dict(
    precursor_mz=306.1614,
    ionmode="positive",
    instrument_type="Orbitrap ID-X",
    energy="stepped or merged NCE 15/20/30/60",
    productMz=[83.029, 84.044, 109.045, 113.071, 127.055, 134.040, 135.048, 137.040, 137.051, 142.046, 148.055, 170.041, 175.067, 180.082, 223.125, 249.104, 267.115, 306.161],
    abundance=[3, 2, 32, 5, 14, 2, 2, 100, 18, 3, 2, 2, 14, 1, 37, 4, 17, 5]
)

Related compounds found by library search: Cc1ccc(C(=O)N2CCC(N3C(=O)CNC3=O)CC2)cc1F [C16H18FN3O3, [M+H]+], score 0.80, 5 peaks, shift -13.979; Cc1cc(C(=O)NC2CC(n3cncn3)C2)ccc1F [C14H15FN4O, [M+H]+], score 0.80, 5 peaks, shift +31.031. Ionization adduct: [M+H]+. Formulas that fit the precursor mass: C16H20FN3O2 (+0.6 ppm), C18H24ClNO (-1.7 ppm), C14H25FNO3P (-4.9 ppm); 13 CHNOPSFCl formulas within 5 ppm. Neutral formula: C16H20FN3O2. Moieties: amide; urea; benzene ring; piperazine; aryl fluoride. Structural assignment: Cc1ccc(C(=O)N2CCN(C(=O)NC3CC3)CC2)cc1F.
